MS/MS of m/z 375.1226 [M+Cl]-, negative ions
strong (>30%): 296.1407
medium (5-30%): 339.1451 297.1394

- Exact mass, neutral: 340.1535
- Give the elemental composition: C18H20N4O3
- SMILES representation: c1cnccc1Oc1cccc(NC(=O)C2CCCN(C(N)=O)C2)c1
- What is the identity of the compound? N3-[3-(pyridin-4-yloxy)phenyl]piperidine-1,3-dicarboxamide
- Which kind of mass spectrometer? Bruker timsTOF Pro 2
- Energy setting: 20 eV
- CCS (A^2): 195.1
